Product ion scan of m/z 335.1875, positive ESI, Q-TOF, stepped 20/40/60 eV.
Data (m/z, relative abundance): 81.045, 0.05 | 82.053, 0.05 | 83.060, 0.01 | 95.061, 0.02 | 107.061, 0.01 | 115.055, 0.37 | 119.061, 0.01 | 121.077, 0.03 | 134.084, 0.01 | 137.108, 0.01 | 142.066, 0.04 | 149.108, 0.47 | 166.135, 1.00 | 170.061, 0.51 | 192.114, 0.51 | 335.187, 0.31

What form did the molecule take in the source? [M+H]+. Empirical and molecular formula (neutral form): C20H22N4O. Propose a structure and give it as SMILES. c1c[nH]c(CC2CCN(C(=O)c3ccc(-c4ccccc4)[nH]3)CC2)n1.
